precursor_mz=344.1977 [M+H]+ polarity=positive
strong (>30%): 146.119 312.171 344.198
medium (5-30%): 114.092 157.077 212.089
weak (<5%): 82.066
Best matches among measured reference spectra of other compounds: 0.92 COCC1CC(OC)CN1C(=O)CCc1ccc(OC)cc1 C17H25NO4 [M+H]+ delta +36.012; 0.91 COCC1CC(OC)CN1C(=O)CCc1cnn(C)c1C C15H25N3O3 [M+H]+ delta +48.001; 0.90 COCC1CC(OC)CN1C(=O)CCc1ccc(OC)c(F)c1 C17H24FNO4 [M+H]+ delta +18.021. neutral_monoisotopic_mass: 343.1896. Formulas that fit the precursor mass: C19H25N3O3 (+2.4 ppm), C14H31F2N3S2 (-6.8 ppm), C19H28ClF2N (+7.5 ppm); 39 CHNOPSFCl formulas within 10 ppm. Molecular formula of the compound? C19H25N3O3. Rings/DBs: 9. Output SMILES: COCC1CC(OC)CN1C(=O)CCc1cnn(-c2ccccc2)c1. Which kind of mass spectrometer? Bruker timsTOF Pro 2. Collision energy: 20 eV. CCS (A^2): 179.1.
